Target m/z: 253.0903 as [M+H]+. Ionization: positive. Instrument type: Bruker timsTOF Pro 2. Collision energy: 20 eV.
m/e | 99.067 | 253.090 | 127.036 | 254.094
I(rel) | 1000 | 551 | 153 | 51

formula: C11H10F2N4O
groups: amide; benzene ring; aryl fluoride
smiles: Cn1cnnc1NC(=O)Cc1ccc(F)cc1F
